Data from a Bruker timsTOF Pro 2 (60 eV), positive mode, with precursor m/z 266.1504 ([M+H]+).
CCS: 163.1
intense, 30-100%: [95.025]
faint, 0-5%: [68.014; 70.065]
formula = C13H19N3O3
fragments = 95.025 C4H3N2O+
smiles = CC(C)(C)n1cc(C(=O)N2CCCC2C(=O)O)cn1
